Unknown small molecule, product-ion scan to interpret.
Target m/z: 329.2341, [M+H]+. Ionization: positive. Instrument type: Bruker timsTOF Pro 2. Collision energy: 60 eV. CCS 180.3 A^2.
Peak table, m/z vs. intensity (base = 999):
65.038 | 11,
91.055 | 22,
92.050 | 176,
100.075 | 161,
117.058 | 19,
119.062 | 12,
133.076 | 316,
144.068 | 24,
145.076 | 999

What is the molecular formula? C19H28N4O
In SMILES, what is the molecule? Cc1ccn2c(CN3CCCC(CN4CCOCC4)C3)cnc2c1
Compound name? 4-{[1-({7-methylimidazo[1,2-a]pyridin-3-yl}methyl)piperidin-3-yl]methyl}morpholine
